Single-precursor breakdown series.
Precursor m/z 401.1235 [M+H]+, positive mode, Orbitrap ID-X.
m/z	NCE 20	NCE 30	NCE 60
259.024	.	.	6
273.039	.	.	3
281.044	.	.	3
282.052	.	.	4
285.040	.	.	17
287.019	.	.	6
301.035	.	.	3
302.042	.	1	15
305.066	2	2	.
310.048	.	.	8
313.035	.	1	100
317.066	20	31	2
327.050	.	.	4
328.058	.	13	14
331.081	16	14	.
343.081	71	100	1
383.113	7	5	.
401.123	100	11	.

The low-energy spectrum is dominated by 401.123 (C21H21O8+), the high-energy spectrum by 313.035 (C16H9O7+).
MS2 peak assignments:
343.081 C18H15O7+; 331.081 C17H15O7+; 328.058 C17H12O7+; 317.066 C16H13O7+; 313.035 C16H9O7+; 302.042 C15H10O7+; 285.040 C15H9O6+
Which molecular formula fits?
C21H20O8
Which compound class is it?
1-benzopyrans
Any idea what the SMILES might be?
COc1c2c(c(O)c3c(=O)c4c(OC)c(O)ccc4oc13)C1CCCC(C)(O2)O1
